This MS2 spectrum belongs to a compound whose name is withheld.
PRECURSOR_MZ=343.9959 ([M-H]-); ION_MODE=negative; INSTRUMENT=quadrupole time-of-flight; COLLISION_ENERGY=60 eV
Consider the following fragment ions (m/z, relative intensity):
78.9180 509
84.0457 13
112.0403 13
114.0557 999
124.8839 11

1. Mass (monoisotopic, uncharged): 345.0034
2. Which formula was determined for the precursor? C13H15BrNO3S-
3. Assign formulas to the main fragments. 114.0557 C5H8NO2-; 78.9180 Br-
4. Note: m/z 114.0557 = C5H8NO2-
5. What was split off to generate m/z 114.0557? C8H7BrOS
6. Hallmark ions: 78.9180 = bromide
7. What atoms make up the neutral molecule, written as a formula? C13H16BrNO3S
8. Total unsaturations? 6
9. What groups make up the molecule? carboxylic acid, amide, pyrrolidine, thiophene, aryl bromide
10. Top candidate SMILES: O=C(O)C1CCCN1C(=O)CCCc1ccc(Br)s1
